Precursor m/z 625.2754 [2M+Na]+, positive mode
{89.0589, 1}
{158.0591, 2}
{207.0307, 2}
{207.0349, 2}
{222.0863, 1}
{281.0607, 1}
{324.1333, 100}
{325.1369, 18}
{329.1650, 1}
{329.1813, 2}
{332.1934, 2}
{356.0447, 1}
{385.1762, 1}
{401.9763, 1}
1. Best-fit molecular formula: C16H19N3O3
2. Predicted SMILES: CC(C)c1noc(CCC(=O)N2CCOc3ccccc32)n1
3. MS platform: Bruker timsTOF Pro 2
4. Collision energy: 20/40/60 eV combined
5. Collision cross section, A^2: 235.1
